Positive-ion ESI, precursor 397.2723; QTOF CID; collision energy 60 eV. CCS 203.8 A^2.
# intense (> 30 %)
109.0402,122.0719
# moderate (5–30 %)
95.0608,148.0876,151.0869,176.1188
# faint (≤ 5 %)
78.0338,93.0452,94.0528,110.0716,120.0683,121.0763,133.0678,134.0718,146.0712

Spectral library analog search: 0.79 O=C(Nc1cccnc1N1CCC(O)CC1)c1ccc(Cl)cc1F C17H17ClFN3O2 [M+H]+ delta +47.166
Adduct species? [M+H]+
Candidate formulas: C22H32N6O (+3.2 ppm), C14H36N8O3S (+4.8 ppm), C19H42ClN2O2P (-5.6 ppm), C16H37FN6O2S (-8.2 ppm), C17H41N4O2PS (-9.5 ppm); 40 CHNOPSFCl formulas within 10 ppm
Candidate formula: C22H32N6O
Proposed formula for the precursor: C22H33N6O+
Resolved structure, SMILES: Cc1ccc(N2CCC(N(CC3CC3)C(=O)c3cc(C)n(C(C)C)n3)CC2)nn1
